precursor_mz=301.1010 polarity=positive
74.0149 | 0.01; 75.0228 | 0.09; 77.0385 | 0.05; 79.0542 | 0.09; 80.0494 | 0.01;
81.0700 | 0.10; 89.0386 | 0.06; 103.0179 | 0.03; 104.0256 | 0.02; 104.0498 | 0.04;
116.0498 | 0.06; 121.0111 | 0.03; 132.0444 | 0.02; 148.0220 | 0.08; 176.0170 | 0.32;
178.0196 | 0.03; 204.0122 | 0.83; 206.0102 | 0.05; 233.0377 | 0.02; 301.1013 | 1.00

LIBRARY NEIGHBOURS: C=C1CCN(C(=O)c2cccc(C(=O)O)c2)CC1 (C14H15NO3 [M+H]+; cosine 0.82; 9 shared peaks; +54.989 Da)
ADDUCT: [M+H]+
NEUTRAL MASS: 300.0932
FORMULA: C16H16N2O2S
FRAGMENTS: 204.0122 C10H6NO2S+; 176.0170 C9H6NOS+; 81.0700 C6H9+; 79.0542 C6H7+; 75.0228 C6H3+
DIAGNOSTIC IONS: 77.0385 = phenyl
SMILES: O=C(c1cccc(Oc2nccs2)c1)N1CC2CCC1C2
NAME: 2-[3-(1,3-thiazol-2-yloxy)benzoyl]-2-azabicyclo[2.2.1]heptane
INSTRUMENT: Bruker timsTOF Pro 2
COLLISION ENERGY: stepped 20/40/60 eV
CCS: 168.9
